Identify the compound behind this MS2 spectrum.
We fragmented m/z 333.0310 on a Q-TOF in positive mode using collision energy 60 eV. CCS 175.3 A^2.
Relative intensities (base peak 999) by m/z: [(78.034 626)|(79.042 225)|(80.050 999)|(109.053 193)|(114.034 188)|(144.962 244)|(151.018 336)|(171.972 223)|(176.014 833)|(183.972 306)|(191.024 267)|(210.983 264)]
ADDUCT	[M+H]+
FRAGMENTS	210.983 C9H5Cl2N2+, 144.962 C6H3Cl2+, 80.050 C5H6N+, 79.042 C5H5N+, 78.034 C5H4N+
FORMULA	C15H10Cl2N4O
SMILES	O=C(Nc1ccn(-c2ccc(Cl)cc2Cl)n1)c1cccnc1
